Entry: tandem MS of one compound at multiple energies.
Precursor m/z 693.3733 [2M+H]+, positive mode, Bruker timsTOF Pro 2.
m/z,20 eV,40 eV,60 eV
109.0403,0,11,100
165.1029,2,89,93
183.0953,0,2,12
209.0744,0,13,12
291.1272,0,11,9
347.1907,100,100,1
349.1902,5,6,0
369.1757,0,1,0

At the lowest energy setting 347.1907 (C18H27N4OS+) is the base peak; at the highest, 109.0403 (C5H5N2O+) is.
1. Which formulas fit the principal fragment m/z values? 347.1907 C18H27N4OS+; 291.1272 C14H19N4OS+; 209.0744 C10H13N2OS+; 183.0953 C9H15N2S+; 165.1029 C9H13N2O+; 109.0403 C5H5N2O+
2. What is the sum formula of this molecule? C18H26N4OS
3. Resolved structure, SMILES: Cc1cnc(C2CCN(C(=O)c3cn(C(C)(C)C)nc3C)CC2)s1
4. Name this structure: 1-(1-tert-butyl-3-methyl-1H-pyrazole-4-carbonyl)-4-(5-methyl-1,3-thiazol-2-yl)piperidine
